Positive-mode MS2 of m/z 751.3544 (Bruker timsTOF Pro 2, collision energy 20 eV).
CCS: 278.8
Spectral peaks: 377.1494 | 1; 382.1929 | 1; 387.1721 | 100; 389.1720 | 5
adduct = [2M+Na]+
neutral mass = 364.1821
formula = C19H28N2O3S
